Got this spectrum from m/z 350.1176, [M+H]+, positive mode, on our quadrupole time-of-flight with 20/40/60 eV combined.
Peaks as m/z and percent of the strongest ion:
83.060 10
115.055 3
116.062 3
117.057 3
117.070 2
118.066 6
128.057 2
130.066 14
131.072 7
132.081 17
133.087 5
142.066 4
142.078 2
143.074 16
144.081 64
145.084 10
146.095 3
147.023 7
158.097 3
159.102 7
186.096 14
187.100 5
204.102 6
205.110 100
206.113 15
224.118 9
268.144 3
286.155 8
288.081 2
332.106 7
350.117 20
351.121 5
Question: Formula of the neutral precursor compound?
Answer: C16H19N3O4S
Question: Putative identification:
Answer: 3-{1-[(1-methyl-1H-pyrazol-5-yl)sulfonyl]-1,2,3,4-tetrahydroquinolin-3-yl}propanoic acid
Question: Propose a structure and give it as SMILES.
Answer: Cn1nccc1S(=O)(=O)N1CC(CCC(=O)O)Cc2ccccc21
